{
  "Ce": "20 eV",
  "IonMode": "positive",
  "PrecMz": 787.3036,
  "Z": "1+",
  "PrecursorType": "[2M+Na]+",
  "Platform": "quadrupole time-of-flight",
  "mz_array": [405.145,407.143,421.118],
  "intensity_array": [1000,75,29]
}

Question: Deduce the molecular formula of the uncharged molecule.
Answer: C18H26N2O5S
